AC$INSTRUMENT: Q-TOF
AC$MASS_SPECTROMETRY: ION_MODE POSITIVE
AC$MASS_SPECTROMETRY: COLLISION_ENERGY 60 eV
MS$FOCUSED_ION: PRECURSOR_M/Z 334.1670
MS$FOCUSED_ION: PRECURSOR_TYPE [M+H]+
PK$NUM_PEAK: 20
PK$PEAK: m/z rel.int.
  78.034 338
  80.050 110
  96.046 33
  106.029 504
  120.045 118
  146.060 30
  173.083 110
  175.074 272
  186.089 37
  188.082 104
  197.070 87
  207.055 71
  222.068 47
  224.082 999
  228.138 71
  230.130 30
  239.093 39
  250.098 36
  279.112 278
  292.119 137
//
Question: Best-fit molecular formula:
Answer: C19H19N5O
Question: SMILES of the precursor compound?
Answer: O=C(Nc1ccc(-c2nnc3n2CCCCC3)cc1)c1cccnc1
